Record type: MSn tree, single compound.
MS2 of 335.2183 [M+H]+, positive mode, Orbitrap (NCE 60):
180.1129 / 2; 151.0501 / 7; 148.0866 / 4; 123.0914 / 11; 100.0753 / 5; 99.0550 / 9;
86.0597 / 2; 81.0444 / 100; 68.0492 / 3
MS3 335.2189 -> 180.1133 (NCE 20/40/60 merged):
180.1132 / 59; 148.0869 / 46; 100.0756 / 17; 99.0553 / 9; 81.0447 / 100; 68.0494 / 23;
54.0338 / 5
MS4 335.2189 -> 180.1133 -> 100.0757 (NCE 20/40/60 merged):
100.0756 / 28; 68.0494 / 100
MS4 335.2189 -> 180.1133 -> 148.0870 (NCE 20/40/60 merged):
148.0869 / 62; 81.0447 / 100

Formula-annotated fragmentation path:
C16H27N6O2+ -(C7H13N3O)-> C9H14N3O+ -(C4H4N2)-> C5H10NO+
C16H27N6O2+ -(C7H13N3O)-> C9H14N3O+ -(CH4O)-> C8H10N3+
formula: C16H26N6O2
smiles: CCn1c(C2CC(OC)CN2Cc2ccnn2C(C)C)n[nH]c1=O
